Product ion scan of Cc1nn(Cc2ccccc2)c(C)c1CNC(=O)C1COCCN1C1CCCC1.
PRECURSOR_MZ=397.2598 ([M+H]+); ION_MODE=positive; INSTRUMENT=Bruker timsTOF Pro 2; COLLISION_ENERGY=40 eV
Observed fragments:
LARGE:
199.124	91.055
MEDIUM:
154.124
